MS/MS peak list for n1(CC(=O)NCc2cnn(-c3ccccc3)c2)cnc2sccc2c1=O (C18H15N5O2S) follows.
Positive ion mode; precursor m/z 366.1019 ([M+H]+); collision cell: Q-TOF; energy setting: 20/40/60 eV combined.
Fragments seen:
strong (>30%): 157.077
medium (5-30%): 77.039 128.050 130.066 135.002 165.012 193.007
weak (<5%): 145.076
